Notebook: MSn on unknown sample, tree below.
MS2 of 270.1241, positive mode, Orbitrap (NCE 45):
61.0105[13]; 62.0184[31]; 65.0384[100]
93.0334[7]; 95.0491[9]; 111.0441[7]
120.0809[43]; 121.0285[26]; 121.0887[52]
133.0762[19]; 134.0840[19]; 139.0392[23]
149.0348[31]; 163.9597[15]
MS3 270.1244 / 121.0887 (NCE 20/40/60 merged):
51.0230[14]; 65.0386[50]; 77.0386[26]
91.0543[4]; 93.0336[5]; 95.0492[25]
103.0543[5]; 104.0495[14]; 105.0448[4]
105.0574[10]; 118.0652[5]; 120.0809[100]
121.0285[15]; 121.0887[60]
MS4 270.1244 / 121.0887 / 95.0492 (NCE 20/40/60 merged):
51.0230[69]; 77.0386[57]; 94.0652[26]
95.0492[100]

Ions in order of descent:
C15H16N3O2+, minus C7H5N2O2 gives C8H11N+
Adduct: [M+H]+
Formula: C15H15N3O2
Class: Organoheterocyclic compounds > Azobenzenes
Smiles: CN(C)c1ccc(N=Nc2ccc(C(=O)O)cc2)cc1
